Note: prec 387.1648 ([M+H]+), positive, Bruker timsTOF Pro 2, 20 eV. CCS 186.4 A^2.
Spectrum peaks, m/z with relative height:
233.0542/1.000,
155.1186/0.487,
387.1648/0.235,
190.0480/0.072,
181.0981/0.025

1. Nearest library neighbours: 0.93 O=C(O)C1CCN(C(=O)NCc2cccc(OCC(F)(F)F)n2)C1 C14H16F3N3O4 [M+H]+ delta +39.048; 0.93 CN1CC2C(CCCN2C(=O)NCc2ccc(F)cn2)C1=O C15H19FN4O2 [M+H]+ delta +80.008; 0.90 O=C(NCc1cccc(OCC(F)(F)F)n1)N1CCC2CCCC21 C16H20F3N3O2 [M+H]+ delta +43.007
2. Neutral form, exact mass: 386.1566
3. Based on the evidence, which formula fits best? C17H21F3N4O3
4. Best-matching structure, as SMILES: C1CC2(CCN1C(=O)NCc1cccc(OCC(F)(F)F)n1)CNC(=O)C2
